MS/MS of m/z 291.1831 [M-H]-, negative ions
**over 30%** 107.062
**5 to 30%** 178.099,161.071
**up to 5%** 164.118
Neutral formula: C15H24N4O2. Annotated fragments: 178.099 C9H12N3O-, 161.071 C9H9N2O-, 107.062 C6H7N2-. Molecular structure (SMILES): c1(NC(=O)CCNC(=O)NC(C)C(C)C)ccc(C)cn1. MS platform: Bruker timsTOF Pro 2. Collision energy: 40 eV. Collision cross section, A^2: 173.6.
